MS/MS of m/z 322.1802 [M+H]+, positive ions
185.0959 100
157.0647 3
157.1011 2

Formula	C21H23NO2
Smiles	CCOc1ccc2ccccc2c1CNCC(O)c1ccccc1
Instrument	Orbitrap ID-X
Collision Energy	NCE 20
